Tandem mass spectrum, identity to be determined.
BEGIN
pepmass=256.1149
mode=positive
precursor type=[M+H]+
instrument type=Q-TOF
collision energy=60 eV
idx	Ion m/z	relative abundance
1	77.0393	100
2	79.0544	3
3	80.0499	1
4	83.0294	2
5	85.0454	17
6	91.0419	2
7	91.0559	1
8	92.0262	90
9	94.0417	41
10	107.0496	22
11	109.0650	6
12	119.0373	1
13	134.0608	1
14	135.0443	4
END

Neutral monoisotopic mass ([M+H]+): 256.1149 - 1.0073 = 255.1076 Da
Elemental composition C13H15F2NO2 (+2.1 ppm, RDBE 6), picked from 15 formulas within 10 ppm.
Assigned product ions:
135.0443 C8H7O2+, loss of C5H9F2N; methylenedioxybenzyl or methoxybenzoyl
109.0650 C7H9O+, loss of C6H7F2NO
107.0496 C7H7O+, loss of C6H9F2NO
94.0417 C6H6O+, loss of C7H10F2NO
92.0262 C6H4O+, loss of C7H12F2NO
85.0454 C5H6F+, loss of C8H10FNO2
Interpreted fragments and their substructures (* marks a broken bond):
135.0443 *C(=O)c1cccc(OC)c1
109.0650 *c1cccc(OC)c1
107.0496 *c1cccc(OC)c1
94.0417 *Oc1cccc(*)c1
The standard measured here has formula C13H15F2NO2 and structure N(CC1CC(F)(F)C1)C(=O)c1cccc(OC)c1.
